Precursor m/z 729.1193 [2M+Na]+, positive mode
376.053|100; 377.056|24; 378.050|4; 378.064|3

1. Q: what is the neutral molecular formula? C15H13F2N3O3S
2. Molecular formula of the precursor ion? C30H26F4N6NaO6S2+
3. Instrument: Bruker timsTOF Pro 2
4. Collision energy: 20 eV
5. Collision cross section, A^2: 258.1
